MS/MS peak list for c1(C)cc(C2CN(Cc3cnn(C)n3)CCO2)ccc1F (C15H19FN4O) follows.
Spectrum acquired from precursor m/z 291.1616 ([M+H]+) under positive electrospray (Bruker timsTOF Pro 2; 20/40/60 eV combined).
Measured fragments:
strong (>30%): 96.0562 [C4H6N3+] 164.0877 [C10H11FN+] 195.1058 291.1621 [C15H20FN4O+]
medium (5-30%): 139.0982 [C6H11N4+] 148.0561 [C9H7FN+] 149.0638 [C9H8FN+] 162.0726 [C10H9FN+]
weak (<5%): 69.0452 115.0549 137.0771 [C9H10F+] 218.1097 230.1096 [C13H13FN3+]
Ion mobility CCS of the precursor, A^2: 171.9
